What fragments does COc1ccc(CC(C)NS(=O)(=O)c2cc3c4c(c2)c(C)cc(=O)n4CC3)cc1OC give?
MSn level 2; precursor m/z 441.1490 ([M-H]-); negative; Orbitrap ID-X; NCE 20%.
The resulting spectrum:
49.018 3
136.052 6
248.037 2
263.048 5
289.063 24
441.146 100
